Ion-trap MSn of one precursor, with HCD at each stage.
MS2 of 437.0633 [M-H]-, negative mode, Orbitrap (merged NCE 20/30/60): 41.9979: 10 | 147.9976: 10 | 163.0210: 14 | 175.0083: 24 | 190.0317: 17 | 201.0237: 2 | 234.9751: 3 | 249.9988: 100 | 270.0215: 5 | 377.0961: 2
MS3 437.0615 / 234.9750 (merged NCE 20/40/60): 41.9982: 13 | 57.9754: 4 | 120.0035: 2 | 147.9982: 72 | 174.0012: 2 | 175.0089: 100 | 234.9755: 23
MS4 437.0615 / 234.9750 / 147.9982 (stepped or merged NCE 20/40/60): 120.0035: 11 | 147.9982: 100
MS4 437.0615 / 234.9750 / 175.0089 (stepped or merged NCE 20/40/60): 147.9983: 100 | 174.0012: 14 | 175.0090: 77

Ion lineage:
C22H17N2O4S2-, minus C12H12NO2 gives C10H5NO2S2-, minus COS gives C9H5NOS-
Q: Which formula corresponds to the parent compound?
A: C22H18N2O4S2
Q: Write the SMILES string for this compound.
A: COc1ccc(C2c3sc(=O)[nH]c3SC3C(=O)N(c4ccc(C)cc4)C(=O)C32)cc1
